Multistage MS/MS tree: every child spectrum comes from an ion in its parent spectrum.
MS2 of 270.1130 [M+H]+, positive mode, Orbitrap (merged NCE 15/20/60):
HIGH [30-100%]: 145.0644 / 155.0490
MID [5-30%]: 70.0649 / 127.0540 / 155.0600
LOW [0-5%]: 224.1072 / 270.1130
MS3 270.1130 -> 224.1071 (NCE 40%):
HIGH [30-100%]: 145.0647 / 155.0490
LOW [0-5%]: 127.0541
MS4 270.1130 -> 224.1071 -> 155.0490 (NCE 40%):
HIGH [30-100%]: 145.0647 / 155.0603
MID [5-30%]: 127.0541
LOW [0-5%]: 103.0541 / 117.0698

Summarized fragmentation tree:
C16H16NO3+ -(CH2O2)-> C15H14NO+ -(C4H7N)-> C11H7O+
Identify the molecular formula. C16H15NO3
Suggested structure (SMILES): O=C(NC1(C(=O)O)CCC1)c1ccc2ccccc2c1
